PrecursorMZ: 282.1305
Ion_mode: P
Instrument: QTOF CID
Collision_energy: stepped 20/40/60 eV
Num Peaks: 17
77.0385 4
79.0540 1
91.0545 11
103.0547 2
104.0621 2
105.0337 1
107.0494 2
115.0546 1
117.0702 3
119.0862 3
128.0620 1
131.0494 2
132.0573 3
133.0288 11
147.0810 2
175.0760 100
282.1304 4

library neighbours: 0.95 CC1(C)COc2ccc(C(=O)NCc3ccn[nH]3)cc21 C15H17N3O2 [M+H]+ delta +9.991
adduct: [M+H]+
candidate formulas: C15H17F2NO2 (+1.7 ppm), C12H18F3NO3 (-2.3 ppm), C9H20ClN5O3 (-8.0 ppm), C21H15N (+9.9 ppm); 18 CHNOPSFCl formulas within 10 ppm
formula: C15H17F2NO2
fragments: 175.0760 C11H11O2+, 133.0288 C8H5O2+, 91.0545 C7H7+
diagnostic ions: 91.0545 = benzyl/tropylium; 77.0385 = phenyl
smiles: CC1(C)Cc2cc(C(=O)NC3CC3C(F)F)ccc2O1
